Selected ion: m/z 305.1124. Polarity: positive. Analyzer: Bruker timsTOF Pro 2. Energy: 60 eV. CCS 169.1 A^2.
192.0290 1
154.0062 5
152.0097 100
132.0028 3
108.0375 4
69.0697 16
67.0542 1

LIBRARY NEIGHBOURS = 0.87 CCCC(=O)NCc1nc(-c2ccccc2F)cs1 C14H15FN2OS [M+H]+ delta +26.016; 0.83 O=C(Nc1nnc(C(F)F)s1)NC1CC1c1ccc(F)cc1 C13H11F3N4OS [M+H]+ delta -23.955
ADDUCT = [M+H]+
NEUTRAL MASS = 304.1046
CANDIDATE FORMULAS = C16H17FN2OS (+1.8 ppm), C10H19F3N2O3S (-5.7 ppm), C11H23F2O3PS (-7.3 ppm); 49 CHNOPSFCl formulas within 10 ppm
FORMULA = C16H17FN2OS
FRAGMENTS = 69.0697 C5H9+
SMILES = c1cccc(-c2csc(CNC(=O)C3(C)CCC3)n2)c1F
